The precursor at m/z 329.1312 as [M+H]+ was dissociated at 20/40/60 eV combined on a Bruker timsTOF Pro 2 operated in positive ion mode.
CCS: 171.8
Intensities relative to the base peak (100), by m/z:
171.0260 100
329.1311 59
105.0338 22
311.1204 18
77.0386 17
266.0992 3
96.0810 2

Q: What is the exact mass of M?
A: 328.1235
Q: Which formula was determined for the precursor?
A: C15H19F2N2O4+
Q: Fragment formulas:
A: 311.1204 C15H17F2N2O3+; 171.0260 C8H5F2O2+; 105.0338 C7H5O+; 77.0386 C6H5+
Q: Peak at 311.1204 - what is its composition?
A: C15H17F2N2O3+
Q: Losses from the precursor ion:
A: H2O (water) to 311.1204
Q: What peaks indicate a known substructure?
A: 77.0386 = phenyl
Q: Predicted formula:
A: C15H18F2N2O4
Q: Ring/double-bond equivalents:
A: 7
Q: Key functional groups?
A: amide, alcohol, tertiary amine, benzene ring, piperidine
Q: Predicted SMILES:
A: C1N(Cc2ccc3c(c2)OC(F)(F)O3)CCCC1(O)CC(N)=O
